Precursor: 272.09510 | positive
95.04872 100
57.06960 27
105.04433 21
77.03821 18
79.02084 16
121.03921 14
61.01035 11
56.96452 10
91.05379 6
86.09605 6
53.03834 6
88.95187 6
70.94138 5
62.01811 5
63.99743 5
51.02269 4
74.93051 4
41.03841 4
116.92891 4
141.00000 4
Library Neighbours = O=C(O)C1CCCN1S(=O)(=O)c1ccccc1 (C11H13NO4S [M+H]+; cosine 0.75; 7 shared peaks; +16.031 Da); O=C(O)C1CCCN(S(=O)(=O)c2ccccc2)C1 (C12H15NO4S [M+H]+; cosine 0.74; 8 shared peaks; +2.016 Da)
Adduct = [M+H]+
Neutral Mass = 271.0878
Formula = C12H17NO4S
Fragments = 141.00000 C6H5O2S+, 95.04872 C6H7O+, 86.09605 C5H12N+, 77.03821 C6H5+, 57.06960 C4H9+, 53.03834 C4H5+, 51.02269 C4H3+, 41.03841 C3H5+
Groups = carboxylic acid, sulfonamide, benzene ring
Smiles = CC(C)CN(CC(=O)O)S(=O)(=O)c1ccccc1
Instrument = Orbitrap ID-X
Collision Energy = NCE 60
